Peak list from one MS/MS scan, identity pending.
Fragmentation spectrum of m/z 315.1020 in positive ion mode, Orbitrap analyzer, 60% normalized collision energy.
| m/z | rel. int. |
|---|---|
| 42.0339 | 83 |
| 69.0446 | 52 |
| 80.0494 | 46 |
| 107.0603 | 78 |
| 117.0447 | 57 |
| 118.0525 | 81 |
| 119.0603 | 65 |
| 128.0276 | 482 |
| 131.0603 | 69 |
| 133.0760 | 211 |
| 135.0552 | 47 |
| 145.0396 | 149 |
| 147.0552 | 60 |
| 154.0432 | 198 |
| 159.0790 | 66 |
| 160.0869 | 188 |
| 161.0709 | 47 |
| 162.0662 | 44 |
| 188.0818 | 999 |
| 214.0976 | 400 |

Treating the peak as [M+H]+ leaves a neutral of 315.1020 - 1.0073 = 314.0947 Da.
Accurate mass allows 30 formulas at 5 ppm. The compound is C14H14N6OS (-0.8 ppm, 11 rings plus double bonds).
Diagnostic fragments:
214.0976 C12H12N3O+, loss of C2H3N3S
188.0818 C10H10N3O+, loss of C4H5N3S
160.0869 C9H10N3+, loss of C5H5N3OS
154.0432 C6H8N3S+, loss of C8H7N3O
145.0396 C8H5N2O+, loss of C6H10N4S
133.0760 C8H9N2+, loss of C6H6N4OS
128.0276 C4H6N3S+, loss of C10H9N3O
Fragments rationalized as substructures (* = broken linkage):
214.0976 *CCN(CC*)c1ccc(-c2ccco2)nn1
154.0432 *CCN(CC*)c1nncs1
145.0396 *c1ccc(-c2ccco2)nn1
Conclusion: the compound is C1CN(c2nncs2)CCN1c1ccc(-c2ccco2)nn1, formula C14H14N6OS.
